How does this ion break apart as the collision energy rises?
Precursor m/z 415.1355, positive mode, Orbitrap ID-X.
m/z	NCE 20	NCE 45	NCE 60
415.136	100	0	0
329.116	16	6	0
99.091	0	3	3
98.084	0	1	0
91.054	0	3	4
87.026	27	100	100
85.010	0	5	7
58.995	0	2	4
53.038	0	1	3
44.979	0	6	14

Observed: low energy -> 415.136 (C18H27N2O5S2+) base peak; high energy -> 87.026 (C4H7S+) base peak.
Question: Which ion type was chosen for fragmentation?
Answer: [M+H]+
Question: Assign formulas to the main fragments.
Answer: 329.116 C14H21N2O5S+, 87.026 C4H7S+, 44.979 CHS+
Question: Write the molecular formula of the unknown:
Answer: C18H26N2O5S2
Question: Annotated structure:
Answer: COC(=O)c1ccc(OC)c(S(=O)(=O)N2CCCN(C3CCSC3)CC2)c1
